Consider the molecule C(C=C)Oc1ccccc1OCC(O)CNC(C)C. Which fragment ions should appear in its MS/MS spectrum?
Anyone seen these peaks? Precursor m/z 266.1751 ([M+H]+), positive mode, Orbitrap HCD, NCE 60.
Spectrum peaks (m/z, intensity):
strong (>30%): 72.0805 56.0492
medium (5-30%): 74.0597 58.0649 41.0385 105.0696 43.0541
weak (<5%): 116.1066 79.0539 91.0539 95.0488 107.0488
